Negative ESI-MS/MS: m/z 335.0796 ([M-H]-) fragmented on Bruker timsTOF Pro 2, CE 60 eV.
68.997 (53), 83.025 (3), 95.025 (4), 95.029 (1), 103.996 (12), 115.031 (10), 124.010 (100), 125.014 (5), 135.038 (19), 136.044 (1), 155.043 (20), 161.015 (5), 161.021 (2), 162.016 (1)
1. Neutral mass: 336.0868
2. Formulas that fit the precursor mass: C12H15F3N4O2S (+0.3 ppm), C17H12F4N2O (-5.1 ppm), C8H15F3N4O7 (-7.2 ppm); 95 CHNOPSFCl formulas within 10 ppm
3. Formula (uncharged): C12H15F3N4O2S
4. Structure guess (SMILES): CCSc1ccc(NC(=O)NCC(=O)NCC(F)(F)F)cn1
